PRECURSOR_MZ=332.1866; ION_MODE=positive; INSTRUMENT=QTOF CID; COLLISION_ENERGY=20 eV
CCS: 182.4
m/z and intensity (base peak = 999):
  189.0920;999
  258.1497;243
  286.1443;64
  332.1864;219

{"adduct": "[M+H]+", "neutral_mass": "331.1784", "formula": "C19H25NO4", "fragments": "286.1443 C17H20NO3+, 258.1497 C16H20NO2+, 189.0920 C12H13O2+", "smiles": "CCOC(=O)C1CCCN1C(=O)c1cccc(C2CCCOC2)c1"}
